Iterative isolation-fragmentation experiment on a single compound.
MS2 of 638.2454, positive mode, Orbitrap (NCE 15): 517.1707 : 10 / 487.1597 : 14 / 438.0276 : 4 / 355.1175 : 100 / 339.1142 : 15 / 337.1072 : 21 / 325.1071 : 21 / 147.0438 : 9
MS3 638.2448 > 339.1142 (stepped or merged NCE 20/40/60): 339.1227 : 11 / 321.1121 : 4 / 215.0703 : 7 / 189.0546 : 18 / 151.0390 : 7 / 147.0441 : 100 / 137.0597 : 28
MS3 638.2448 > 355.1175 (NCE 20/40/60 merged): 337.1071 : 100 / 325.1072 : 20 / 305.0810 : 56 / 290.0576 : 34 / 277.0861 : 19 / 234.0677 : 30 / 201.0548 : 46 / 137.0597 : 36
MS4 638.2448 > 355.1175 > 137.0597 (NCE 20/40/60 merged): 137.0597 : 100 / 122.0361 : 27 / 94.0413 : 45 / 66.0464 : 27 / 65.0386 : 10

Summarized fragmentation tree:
C30H40NO14+ -(C10H21NO8)-> C20H19O6+ -(C12H10O4)-> C8H9O2+
Adduct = [M+NH4]+
Formula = C30H36O14
Class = 2-arylbenzofuran flavonoids
Smiles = COc1cc(C2Oc3c(OC)cc(C=CC(=O)OCC4OC(OC(C)(C)C(=O)O)C(O)C(O)C4O)cc3C2CO)ccc1O
